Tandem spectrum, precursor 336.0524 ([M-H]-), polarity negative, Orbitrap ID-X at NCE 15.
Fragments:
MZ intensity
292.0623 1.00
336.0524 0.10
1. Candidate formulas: C13H14F3NO4S (+0.3 ppm), C9H13F2N7OS2 (+1.7 ppm), C11H9ClFN9O (-1.7 ppm); 46 CHNOPSFCl formulas within 5 ppm
2. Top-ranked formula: C13H14F3NO4S
3. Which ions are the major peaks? 292.0623 C12H13F3NO2S-
4. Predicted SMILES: O=C(O)CC1CCCN1S(=O)(=O)c1cccc(C(F)(F)F)c1
